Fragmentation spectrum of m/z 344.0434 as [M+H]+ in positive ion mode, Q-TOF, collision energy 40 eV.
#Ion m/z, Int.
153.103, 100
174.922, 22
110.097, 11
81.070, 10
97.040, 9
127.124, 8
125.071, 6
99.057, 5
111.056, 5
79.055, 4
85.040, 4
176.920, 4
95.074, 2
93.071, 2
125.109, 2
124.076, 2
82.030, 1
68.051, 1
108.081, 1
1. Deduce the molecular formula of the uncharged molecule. C13H18BrN3OS
2. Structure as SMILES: O=C(NCc1ccsc1Br)N1CCC2CCC(C1)N2
